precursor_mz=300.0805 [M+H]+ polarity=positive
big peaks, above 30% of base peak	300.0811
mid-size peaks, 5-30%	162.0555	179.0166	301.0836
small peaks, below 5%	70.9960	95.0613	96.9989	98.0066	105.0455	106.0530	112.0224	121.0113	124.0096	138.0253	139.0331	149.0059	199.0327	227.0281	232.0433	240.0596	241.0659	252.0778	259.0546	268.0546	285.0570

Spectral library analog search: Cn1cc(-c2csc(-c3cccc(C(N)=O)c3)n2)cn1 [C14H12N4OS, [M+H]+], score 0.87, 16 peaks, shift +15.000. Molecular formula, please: C15H13N3O2S. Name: methyl 3-[4-(1-methyl-1H-pyrazol-4-yl)-1,3-thiazol-2-yl]benzoate. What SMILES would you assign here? COC(=O)c1cccc(-c2nc(-c3cnn(C)c3)cs2)c1. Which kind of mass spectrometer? Bruker timsTOF Pro 2. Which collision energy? stepped 20/40/60 eV. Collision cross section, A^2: 172.4.
